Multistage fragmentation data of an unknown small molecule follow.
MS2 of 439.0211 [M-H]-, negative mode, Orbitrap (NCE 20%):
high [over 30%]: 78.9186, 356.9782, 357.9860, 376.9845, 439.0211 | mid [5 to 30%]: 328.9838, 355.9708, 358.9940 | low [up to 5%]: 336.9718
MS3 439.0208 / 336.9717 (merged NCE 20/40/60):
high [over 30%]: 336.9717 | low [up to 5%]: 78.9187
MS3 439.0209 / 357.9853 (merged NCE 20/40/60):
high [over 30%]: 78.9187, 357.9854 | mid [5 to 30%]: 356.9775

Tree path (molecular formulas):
C17H14BrF2N4O3-, minus C2H8F2O2 gives C15H6BrN4O-
Question: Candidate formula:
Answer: C17H15BrF2N4O3
Question: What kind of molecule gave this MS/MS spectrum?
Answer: Benzene and substituted derivatives / Benzoic acids and derivatives
Question: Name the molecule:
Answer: Binimetinib
Question: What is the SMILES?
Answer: Cn1cnc2c(F)c(Nc3ccc(Br)cc3F)c(C(=O)NOCCO)cc21
